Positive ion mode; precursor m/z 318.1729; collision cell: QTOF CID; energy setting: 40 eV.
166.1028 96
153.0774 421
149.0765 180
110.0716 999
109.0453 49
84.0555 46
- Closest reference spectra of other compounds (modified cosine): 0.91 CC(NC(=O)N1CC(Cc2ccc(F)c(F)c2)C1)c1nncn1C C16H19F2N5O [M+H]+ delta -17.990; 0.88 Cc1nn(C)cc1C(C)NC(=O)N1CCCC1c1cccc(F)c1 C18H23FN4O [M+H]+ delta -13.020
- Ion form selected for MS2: [M+H]+
- Theoretical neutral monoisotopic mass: 317.1652
- Which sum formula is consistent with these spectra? C16H20FN5O
- Translate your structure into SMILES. CC(NC(=O)N1CCC(c2cccc(F)c2)C1)c1nncn1C
- Identify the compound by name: 3-(3-fluorophenyl)-N-[1-(4-methyl-4H-1,2,4-triazol-3-yl)ethyl]pyrrolidine-1-carboxamide
